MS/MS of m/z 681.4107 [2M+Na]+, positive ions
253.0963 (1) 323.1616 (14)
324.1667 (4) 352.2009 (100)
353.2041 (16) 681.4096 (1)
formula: C19H27N3O2
smiles: CCOc1cccc2[nH]cc(CCNC(=O)N3CCC(CC)C3)c12
instrument: Bruker timsTOF Pro 2
collision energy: 20/40/60 eV combined
ccs: 253.5
